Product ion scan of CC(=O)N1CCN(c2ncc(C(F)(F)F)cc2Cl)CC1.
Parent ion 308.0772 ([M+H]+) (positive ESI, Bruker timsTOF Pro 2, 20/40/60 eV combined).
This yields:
m/z 308.078 = 35; 288.072 = 5; 266.067 = 55; 265.035 = 4; 223.025 = 100; 221.009 = 3; 197.010 = 10; 196.014 = 13; 187.048 = 8; 179.983 = 9; 146.022 = 2; 141.026 = 3; 112.076 = 3; 86.060 = 3.
CCS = 162.4
